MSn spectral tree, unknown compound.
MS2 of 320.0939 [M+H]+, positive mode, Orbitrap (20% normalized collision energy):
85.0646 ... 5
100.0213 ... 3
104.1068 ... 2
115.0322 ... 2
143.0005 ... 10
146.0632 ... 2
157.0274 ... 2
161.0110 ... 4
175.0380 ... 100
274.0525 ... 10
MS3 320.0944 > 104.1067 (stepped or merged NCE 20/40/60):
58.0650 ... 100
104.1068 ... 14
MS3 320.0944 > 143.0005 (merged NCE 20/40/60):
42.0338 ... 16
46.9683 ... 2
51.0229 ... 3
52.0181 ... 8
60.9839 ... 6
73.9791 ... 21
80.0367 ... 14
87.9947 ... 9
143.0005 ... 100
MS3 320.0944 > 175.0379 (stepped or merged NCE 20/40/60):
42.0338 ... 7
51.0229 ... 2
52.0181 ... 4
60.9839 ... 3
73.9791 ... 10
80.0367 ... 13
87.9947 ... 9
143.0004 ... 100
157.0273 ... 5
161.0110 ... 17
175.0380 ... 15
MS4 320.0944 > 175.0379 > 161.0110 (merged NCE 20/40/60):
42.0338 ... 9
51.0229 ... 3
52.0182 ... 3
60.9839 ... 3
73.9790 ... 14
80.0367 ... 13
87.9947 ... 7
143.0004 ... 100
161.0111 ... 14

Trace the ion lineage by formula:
C11H19ClN5O2S+ -(C6H5ClN4OS)-> C5H14NO+
C11H19ClN5O2S+ -(C6H15N3OS)-> C5H4ClN2O+
C11H19ClN5O2S+ -(C6H11NOS)-> C5H8ClN4O+
Q: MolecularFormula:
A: C11H18ClN5O2S
Q: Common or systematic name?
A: 2-[(4-chloro-1-methyl-1H-pyrazol-3-yl)carbonyl]-N-(3-ethoxypropyl)hydrazinecarbothioamide
Q: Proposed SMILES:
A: CCOCCCNC(=S)NNC(=O)c1nn(C)cc1Cl
